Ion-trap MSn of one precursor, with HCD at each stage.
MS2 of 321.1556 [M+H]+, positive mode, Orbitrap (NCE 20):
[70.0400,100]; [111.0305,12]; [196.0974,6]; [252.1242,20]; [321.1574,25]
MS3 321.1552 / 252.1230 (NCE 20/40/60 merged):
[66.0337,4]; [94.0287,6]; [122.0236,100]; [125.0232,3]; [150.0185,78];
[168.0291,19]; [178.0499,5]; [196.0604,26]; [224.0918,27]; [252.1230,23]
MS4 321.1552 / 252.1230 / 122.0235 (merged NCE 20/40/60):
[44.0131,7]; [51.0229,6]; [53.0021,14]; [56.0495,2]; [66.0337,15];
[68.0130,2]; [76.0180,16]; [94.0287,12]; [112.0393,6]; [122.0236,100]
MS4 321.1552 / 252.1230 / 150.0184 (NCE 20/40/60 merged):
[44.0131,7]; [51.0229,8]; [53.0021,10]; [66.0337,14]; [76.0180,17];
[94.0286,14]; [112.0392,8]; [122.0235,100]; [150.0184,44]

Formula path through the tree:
C15H21N4O4+, minus C2H3N3 gives C13H18NO4+
Q: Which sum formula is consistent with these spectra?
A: C15H20N4O4
Q: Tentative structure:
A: CCOc1cc(C(=O)Nn2cnnc2)cc(OCC)c1OCC
